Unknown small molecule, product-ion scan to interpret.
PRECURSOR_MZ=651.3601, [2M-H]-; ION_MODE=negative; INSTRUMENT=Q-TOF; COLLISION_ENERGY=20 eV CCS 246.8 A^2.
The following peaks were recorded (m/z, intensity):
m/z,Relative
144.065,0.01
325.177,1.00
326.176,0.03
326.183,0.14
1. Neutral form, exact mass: 326.1842
2. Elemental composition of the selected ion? C32H51N4O10-
3. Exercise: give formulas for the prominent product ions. 325.177 C16H25N2O5-
4. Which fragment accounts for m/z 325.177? C16H25N2O5-
5. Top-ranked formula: C16H26N2O5
6. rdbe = 5
7. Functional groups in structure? carboxylic acid, amide, piperidine, morpholine
8. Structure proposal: CCCC(=O)N1CCCC(C(=O)N2CCOCC2CC(=O)O)C1
